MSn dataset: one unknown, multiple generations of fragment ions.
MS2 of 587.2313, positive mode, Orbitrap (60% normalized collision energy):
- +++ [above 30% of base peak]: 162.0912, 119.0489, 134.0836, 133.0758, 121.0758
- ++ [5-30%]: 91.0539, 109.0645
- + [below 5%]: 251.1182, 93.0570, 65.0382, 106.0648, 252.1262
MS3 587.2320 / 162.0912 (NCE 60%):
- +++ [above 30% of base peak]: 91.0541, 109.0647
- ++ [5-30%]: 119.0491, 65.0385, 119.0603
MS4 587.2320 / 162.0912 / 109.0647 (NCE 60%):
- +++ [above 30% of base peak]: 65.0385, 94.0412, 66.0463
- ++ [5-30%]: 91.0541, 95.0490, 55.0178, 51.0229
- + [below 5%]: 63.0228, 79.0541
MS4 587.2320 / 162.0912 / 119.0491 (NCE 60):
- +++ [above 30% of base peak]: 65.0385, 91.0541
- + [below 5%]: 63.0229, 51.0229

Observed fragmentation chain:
C32H35N4O5S+, minus C22H23N3O4S gives C10H12NO+, minus C3H3N gives C7H9O+
C32H35N4O5S+, minus C22H23N3O4S gives C10H12NO+, minus C2H5N gives C8H7O+
Q: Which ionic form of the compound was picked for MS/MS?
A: [M+H]+
Q: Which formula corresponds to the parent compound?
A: C32H34N4O5S
Q: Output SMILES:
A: COc1ccc(-c2cccc(C(=O)N(C)C)c2)cc1S(=O)(=O)Nc1cccc(NCCNC(=O)c2cccc(C)c2)c1
Q: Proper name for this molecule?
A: Orexin 2 Receptor Agonist
